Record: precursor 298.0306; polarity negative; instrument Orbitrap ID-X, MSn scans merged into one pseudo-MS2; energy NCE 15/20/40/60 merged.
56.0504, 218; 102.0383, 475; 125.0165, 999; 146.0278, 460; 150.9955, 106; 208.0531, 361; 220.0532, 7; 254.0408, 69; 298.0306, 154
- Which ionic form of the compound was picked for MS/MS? [M-H]-
- Predicted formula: C13H14ClNO3S
- Product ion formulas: 146.0278 C5H8NO2S-, 125.0165 C7H6Cl-, 102.0383 C4H8NS-
- Tentative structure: O=C(Cc1ccc(Cl)cc1)NC1(C(=O)O)CCSC1
